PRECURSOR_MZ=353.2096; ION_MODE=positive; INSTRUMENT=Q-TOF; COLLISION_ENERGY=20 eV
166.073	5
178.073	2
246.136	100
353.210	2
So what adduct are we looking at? [M+H]+. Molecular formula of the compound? C19H24N6O. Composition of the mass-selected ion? C19H25N6O+. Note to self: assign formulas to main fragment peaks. 246.136 C12H16N5O+; 166.073 C6H8N5O+. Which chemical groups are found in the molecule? aniline nitrogen, benzene ring, pyrazole, pyrimidine. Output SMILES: Cc1ccccc1NC1(CNc2nc3c(cnn3C)c(=O)[nH]2)CCCC1. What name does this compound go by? 1-methyl-6-[({1-[(2-methylphenyl)amino]cyclopentyl}methyl)amino]-1H,4H,5H-pyrazolo[3,4-d]pyrimidin-4-one.
